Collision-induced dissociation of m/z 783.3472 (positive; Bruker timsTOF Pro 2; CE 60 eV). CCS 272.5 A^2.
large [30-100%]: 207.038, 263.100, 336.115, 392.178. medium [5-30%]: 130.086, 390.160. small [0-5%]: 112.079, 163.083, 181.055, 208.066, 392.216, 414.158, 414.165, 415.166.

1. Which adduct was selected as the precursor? [2M+H]+
2. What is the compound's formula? C20H23F2N3O3
3. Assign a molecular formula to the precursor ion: C40H47F4N6O6+
4. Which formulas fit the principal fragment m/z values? 392.178 C20H24F2N3O3+; 336.115 C16H16F2N3O3+; 263.100 C14H13F2N2O+; 130.086 C6H12NO2+
5. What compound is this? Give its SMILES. CC(C)(C)n1cc(C(=O)N2CCC(C(=O)O)CC2)c(-c2ccc(F)cc2F)n1
